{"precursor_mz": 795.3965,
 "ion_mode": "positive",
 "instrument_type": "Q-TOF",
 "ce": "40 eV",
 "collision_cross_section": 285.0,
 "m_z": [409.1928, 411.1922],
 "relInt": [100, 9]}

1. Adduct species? [2M+Na]+
2. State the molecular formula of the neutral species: C22H30N2O2S
